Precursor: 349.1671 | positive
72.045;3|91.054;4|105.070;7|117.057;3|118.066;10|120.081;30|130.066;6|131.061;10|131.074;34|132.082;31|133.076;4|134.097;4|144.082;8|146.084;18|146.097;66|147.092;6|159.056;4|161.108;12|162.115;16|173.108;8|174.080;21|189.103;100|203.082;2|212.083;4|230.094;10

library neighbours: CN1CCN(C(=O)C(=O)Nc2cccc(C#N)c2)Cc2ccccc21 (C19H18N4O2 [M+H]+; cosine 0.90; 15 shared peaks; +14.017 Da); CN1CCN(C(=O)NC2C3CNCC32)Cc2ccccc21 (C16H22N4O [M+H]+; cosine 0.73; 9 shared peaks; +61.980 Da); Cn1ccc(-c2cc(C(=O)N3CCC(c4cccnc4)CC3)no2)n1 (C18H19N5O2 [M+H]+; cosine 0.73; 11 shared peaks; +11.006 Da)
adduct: [M+H]+
neutral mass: 348.1586
formula: C20H20N4O2
fragments: 189.103 C11H13N2O+; 146.097 C10H12N+; 132.082 C9H10N+; 131.074 C9H9N+; 120.081 C8H10N+
groups: amide; aniline nitrogen; nitrile; benzene ring
smiles: CN1CCN(C(=O)C(=O)Nc2ccc(CC#N)cc2)Cc2ccccc21
instrument: Bruker timsTOF Pro 2
collision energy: 40 eV
ccs: 192.3
